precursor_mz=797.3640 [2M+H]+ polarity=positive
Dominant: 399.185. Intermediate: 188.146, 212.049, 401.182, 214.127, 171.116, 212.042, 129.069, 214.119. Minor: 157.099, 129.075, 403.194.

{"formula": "C21H26N4O2S", "fragments": "399.185 C21H27N4O2S+; 171.116 C13H15+; 129.069 C10H9+", "rdbe": "11", "smiles": "O=C(Nc1nnc(C2CCOCC2)s1)N1CC(c2ccccc2)C2(CCC2)C1", "instrument": "Bruker timsTOF Pro 2", "collision_energy": "60 eV", "ccs": "292.8"}
